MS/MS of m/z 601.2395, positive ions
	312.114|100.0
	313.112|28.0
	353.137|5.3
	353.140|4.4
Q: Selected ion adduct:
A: [2M+Na]+
Q: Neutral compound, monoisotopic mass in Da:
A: 289.1249
Q: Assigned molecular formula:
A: C15H19N3OS
Q: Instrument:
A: Bruker timsTOF Pro 2
Q: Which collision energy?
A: 20/40/60 eV combined
Q: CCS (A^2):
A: 224.4
